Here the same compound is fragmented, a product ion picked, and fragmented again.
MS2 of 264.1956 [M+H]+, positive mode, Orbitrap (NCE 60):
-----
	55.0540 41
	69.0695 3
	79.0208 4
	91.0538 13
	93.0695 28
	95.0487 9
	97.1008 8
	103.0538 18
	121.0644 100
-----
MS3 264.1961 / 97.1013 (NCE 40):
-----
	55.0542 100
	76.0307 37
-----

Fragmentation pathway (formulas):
C16H26NO2+, minus C9H13NO2 gives C7H13+
Formula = C16H25NO2
Class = Benzenoids > Phenol ethers
Smiles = NCCC(O)c1cccc(OCC2CCCCC2)c1
Name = Emixustat
